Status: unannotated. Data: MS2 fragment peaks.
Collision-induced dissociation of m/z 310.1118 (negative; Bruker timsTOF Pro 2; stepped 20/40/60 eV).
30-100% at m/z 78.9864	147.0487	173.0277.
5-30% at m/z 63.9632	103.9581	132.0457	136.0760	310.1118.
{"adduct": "[M-H]-", "formula": "C15H21NO4S", "smiles": "O=C(CS(=O)(=O)C1CCCC1)Nc1ccc(CCO)cc1"}
